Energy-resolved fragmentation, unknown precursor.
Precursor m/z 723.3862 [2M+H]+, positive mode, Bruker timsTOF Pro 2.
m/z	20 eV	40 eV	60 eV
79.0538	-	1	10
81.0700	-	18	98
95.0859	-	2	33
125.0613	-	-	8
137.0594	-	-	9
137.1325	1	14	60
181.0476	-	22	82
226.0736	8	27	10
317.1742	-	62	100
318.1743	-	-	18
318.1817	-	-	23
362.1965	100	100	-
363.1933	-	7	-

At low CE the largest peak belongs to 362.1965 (C20H28NO5+); by high CE, 317.1742 (C19H25O4+) is largest.
Annotate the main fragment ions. 362.1965 C20H28NO5+, 317.1742 C19H25O4+, 181.0476 C9H9O4+, 137.1325 C10H17+, 95.0859 C7H11+, 81.0700 C6H9+, 79.0538 C6H7+
From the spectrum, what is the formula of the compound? C20H27NO5
Deduced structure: COc1cc(C(=O)OC2CC3CC(C2C)C3(C)C)ccc1OCC(N)=O
Best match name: 2,6,6-trimethylbicyclo[3.1.1]heptan-3-yl 4-(carbamoylmethoxy)-3-methoxybenzoate
